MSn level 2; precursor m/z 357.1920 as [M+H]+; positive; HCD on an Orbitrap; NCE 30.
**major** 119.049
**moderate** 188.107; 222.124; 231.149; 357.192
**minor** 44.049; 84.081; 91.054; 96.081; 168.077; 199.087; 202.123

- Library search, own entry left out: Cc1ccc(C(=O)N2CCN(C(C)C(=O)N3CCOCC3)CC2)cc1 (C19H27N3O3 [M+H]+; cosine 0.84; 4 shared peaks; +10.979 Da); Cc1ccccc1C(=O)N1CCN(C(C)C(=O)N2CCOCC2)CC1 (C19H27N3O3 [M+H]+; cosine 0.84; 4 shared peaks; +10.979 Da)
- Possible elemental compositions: C19H24N4O3 (-0.3 ppm), C10H26FN8O3P (-0.6 ppm), C16H28ClF3N2O (+1.4 ppm), C14H27F3N4OS (-2.9 ppm); 26 CHNOPSFCl formulas within 5 ppm
- What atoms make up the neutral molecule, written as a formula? C19H24N4O3
- Which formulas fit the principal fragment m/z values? 231.149 C14H19N2O+; 222.124 C11H16N3O2+; 188.107 C12H14NO+; 119.049 C8H7O+; 96.081 C6H10N+; 84.081 C5H10N+
- Structurally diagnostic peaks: 84.081 = tetrahydropyridinium (piperidine type)
- Identify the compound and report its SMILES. c1(C)ccccc1C(=O)NC1CCN(CC(=O)Nc2cc(C)on2)CC1
